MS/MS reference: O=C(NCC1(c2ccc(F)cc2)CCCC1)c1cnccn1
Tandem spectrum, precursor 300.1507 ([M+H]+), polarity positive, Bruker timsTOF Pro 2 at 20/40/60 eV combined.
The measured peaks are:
mass/charge,RA
109.0455,100
124.0511,24
300.1519,11
177.1082,9
79.0296,8
107.0244,7
83.0296,7
135.0614,4
